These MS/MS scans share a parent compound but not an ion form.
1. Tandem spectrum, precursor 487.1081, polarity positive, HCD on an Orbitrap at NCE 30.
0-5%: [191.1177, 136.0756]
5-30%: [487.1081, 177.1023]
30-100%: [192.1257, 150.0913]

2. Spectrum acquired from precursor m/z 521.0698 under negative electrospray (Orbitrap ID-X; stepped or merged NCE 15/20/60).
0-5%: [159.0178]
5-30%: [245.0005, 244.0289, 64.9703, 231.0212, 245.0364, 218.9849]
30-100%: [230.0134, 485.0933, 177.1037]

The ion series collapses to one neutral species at 486.1008 from 487.1081 as [M+H]+, 486.1004 from 521.0698 as [M+Cl]-.
FORMULA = C20H21F3N4O3S2
FRAGMENTS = from the [M+Cl]- precursor, 485.0933 C20H20F3N4O3S2-; 177.1037 C10H13N2O-; 64.9703 HO2S-
SMILES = COc1cccc(N2CCN(S(=O)(=O)c3cc(-c4cc(C(F)(F)F)[nH]n4)sc3C)CC2)c1
NAME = 1-(3-METHOXYPHENYL)-4-({2-METHYL-5-[5-(TRIFLUOROMETHYL)-1H-PYRAZOL-3-YL]THIOPHEN-3-YL}SULFONYL)PIPERAZINE
